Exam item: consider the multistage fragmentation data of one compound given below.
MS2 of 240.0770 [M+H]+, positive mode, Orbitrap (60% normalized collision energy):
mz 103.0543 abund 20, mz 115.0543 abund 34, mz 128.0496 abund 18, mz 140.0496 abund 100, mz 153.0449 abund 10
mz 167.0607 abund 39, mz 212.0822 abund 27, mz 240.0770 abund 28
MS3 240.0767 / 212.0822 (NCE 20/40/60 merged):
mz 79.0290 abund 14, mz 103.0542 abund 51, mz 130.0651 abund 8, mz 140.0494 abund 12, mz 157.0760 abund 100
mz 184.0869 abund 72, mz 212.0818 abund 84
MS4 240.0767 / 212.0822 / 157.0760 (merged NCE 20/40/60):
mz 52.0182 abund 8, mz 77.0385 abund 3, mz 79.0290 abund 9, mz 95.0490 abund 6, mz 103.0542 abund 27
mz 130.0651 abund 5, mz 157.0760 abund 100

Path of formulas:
C13H10N3O2+, minus CO gives C12H10N3O+, minus C2HNO gives C10H9N2+
formula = C13H9N3O2
smiles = O=C(O)c1cnn2c(-c3ccccc3)ccnc12
